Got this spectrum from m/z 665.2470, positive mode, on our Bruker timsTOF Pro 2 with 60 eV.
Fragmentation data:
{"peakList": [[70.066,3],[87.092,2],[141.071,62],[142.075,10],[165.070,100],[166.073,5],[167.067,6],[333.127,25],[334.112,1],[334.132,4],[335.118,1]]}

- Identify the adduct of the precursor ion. [2M+H]+
- Which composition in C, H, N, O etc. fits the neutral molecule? C17H20N2O3S
- Annotated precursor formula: C34H41N4O6S2+
- MS2 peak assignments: 333.127 C17H21N2O3S+; 141.071 C11H9+
- Marker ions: 70.066 = pyrrolinium (proline/pyrrolidine immonium)
- SMILES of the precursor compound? CS(=O)(=O)NC1CCN(C(=O)Cc2cccc3ccccc23)C1
